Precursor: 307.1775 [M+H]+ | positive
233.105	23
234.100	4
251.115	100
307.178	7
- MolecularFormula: C15H22N4O3
- Deduced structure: COc1cc(C(=O)NCC2CC(=O)N(C(C)(C)C)C2)ncn1
- Which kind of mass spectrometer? Bruker timsTOF Pro 2
- Energy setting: 20 eV
- Collision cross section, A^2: 168.2
